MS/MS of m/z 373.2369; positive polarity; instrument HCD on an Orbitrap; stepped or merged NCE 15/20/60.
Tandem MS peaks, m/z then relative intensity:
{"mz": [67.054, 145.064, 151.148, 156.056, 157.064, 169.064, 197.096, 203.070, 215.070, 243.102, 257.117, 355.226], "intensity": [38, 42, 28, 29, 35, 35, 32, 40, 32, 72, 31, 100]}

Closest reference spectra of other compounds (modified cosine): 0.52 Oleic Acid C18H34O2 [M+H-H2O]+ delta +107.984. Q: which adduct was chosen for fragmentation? [M+H-H2O]+. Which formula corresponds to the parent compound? C23H34O5. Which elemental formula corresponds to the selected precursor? C23H33O4+. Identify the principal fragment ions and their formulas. 355.226 C23H31O3+, 243.102 C15H15O3+, 145.064 C10H9O+. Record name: Treprostinil. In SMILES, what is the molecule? CCCCCC(O)CCC1C(O)CC2Cc3c(cccc3OCC(=O)O)CC21.
